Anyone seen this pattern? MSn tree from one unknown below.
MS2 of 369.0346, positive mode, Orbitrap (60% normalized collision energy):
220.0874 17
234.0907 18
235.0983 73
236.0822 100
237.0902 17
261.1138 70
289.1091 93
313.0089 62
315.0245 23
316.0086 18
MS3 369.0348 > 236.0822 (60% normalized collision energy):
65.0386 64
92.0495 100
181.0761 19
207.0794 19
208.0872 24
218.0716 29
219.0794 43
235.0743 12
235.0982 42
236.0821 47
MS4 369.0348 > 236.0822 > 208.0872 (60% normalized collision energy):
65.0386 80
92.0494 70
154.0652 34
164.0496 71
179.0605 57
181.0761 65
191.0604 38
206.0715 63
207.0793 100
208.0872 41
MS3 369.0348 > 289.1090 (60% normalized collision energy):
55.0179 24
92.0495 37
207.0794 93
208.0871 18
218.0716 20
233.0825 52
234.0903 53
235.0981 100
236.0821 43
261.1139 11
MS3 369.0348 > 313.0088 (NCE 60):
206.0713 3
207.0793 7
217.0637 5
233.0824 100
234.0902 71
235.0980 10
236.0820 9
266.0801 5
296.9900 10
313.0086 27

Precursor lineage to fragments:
C17H14BrN4O+ -(BrH)-> C17H13N4O+
C17H14BrN4O+ -(C3H4O)-> C14H10BrN4+
adduct: [M+H]+
formula: C17H13BrN4O
np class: Alkaloids / Anthranilic acid alkaloids
smiles: Brc1cccc(Nc2ncnc3ccc(NC(=O)C=C)cc23)c1
